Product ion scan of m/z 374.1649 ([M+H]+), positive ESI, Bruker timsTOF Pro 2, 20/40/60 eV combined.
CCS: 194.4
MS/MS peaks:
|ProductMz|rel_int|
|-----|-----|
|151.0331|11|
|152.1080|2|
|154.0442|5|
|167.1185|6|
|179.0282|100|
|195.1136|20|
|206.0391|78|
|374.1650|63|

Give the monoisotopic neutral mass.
373.1572
Formula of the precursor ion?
C18H24N5O2S+
Label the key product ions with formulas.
206.0391 C9H8N3OS+; 195.1136 C10H15N2O2+; 167.1185 C9H15N2O+
Identify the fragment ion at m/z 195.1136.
C10H15N2O2+
If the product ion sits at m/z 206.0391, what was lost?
C9H16N2O
Based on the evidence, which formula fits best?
C18H23N5O2S
RDBE:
10
Identify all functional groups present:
amide, lactam, piperidine, pyrazole, thiazole
Write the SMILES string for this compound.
CCc1csc(-n2cc(C(=O)N3CCC4(CCN(C)C4=O)CC3)cn2)n1
